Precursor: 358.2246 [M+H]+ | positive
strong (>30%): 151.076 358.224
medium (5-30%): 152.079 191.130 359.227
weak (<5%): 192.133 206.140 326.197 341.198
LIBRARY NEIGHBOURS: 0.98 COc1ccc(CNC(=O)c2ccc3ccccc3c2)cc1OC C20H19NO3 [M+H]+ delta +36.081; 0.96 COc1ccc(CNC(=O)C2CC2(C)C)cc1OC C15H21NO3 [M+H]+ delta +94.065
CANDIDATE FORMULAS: C19H27N5O2 (+2.4 ppm), C11H32ClN9S (-4.7 ppm), C16H31N5O2S (-7.1 ppm), C14H25F2N9 (-7.8 ppm), C12H32N5O5P (+9.0 ppm); 29 CHNOPSFCl formulas within 10 ppm
FORMULA: C19H27N5O2
PRECURSOR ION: C19H28N5O2+
FRAGMENTS: 326.197 C18H24N5O+, 191.130 C10H15N4+, 151.076 C9H11O2+
NEUTRAL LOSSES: CH4O (methanol) to 326.197
SMILES: CNc1cc(N2CCCC2CNCc2ccc(OC)c(OC)c2)ncn1
INSTRUMENT: Bruker timsTOF Pro 2
COLLISION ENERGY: 20 eV
CCS: 187.2
